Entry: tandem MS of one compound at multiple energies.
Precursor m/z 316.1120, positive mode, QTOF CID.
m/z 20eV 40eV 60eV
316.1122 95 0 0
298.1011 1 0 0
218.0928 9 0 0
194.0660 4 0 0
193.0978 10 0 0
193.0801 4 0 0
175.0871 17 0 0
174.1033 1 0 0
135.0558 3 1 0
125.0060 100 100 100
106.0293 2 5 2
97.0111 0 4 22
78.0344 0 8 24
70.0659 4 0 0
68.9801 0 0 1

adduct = [M+H]+
fragments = 175.0871 C10H11N2O+, 125.0060 C6H5OS+, 97.0111 C5H5S+, 78.0344 C5H4N+
formula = C16H17N3O2S
smiles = Cc1ccsc1C(=O)NC1CCN(C(=O)c2ccccn2)C1
name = 3-methyl-N-[1-(pyridine-2-carbonyl)pyrrolidin-3-yl]thiophene-2-carboxamide
